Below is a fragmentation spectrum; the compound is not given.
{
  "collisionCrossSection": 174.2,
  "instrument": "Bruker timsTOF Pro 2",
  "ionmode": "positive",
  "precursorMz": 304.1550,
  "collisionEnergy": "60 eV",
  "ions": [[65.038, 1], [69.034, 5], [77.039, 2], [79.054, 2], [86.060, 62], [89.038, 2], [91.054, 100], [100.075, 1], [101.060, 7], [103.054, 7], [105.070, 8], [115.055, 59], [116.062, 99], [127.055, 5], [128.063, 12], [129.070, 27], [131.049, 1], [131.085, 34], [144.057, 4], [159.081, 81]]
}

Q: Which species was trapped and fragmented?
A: [M+H]+
Q: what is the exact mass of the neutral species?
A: 303.1471
Q: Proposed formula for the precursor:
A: C17H22NO4+
Q: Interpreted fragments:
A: 159.081 C11H11O+; 131.085 C10H11+; 116.062 C9H8+; 115.055 C9H7+; 86.060 C4H8NO+
Q: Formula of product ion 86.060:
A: C4H8NO+
Q: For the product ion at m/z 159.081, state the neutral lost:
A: C6H11NO3
Q: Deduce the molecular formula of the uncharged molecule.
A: C17H21NO4
Q: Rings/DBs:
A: 8
Q: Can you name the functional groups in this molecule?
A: ester, amide, methoxy, benzene ring, furan
Q: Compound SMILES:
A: COC(=O)CCCNC(=O)Cc1coc2c(C)c(C)ccc12
